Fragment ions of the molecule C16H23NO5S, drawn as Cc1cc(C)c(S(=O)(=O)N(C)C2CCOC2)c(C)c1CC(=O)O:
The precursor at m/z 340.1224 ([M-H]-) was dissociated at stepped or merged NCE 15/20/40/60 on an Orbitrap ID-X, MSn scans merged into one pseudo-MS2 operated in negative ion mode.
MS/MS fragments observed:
63.9623/67 <O2S->, 64.9700/79 <HO2S->, 133.1024/6 <C10H13->, 147.1179/3, 151.0586/5 <C9H11S->, 164.0383/90 <C5H10NO3S->, 179.0535/5 <C10H11OS->, 186.1287/3, 195.0485/3 <C10H11O2S->, 196.0561/21 <C10H12O2S->, 197.0640/36 <C10H13O2S->, 202.1600/6, 226.0907/34 <C11H16NO2S->, 296.1319/100 <C15H22NO3S->
